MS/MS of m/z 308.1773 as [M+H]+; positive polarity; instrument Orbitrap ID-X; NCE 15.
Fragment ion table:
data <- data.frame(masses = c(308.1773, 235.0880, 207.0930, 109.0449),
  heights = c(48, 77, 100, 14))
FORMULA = C16H22FN3O2
SMILES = CC(C)CNC(=O)CN1CCN(Cc2ccc(F)cc2)C1=O
NAME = 2-{3-[(4-FLUOROPHENYL)METHYL]-2-OXOIMIDAZOLIDIN-1-YL}-N-(2-METHYLPROPYL)ACETAMIDE
